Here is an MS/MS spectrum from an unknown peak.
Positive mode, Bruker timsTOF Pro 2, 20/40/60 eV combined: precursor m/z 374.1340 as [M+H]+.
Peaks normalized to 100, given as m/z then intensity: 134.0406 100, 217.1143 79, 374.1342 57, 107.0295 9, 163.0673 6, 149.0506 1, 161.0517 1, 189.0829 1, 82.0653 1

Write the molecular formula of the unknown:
C19H20FN3O2S
Give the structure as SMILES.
N#Cc1ccc(F)c(CN2CCC(NS(=O)(=O)c3ccccc3)CC2)c1
What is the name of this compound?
N-{1-[(5-cyano-2-fluorophenyl)methyl]piperidin-4-yl}benzenesulfonamide
